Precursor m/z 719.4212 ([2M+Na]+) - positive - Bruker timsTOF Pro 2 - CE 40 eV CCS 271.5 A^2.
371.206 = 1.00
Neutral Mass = 348.2161
Formula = C18H28N4O3
